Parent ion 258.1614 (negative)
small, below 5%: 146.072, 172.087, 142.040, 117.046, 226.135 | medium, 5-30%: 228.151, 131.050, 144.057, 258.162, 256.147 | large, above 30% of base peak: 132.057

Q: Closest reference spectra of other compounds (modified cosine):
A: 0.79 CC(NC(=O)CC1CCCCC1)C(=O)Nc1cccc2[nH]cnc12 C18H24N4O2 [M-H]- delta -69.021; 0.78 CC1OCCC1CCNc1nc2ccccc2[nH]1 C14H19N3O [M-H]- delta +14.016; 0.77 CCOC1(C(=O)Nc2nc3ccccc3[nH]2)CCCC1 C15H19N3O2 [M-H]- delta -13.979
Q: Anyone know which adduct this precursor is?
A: [M-H]-
Q: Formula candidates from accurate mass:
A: C15H21N3O (+0.8 ppm), C12H22FN3O2 (-3.6 ppm), C13H26NO2P (-5.6 ppm), C10H21F4N3 (+5.8 ppm), C14H26ClNO (-6.2 ppm); 6 CHNOPSFCl formulas within 10 ppm
Q: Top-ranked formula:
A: C15H21N3O
Q: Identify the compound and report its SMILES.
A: [nH]1c(N2CCCC(CC)(CO)C2)nc2ccccc12
Q: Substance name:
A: [1-(1H-1,3-benzodiazol-2-yl)-3-ethylpiperidin-3-yl]methanol
Q: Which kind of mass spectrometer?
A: Bruker timsTOF Pro 2
Q: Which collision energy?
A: 40 eV
Q: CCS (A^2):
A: 162.0
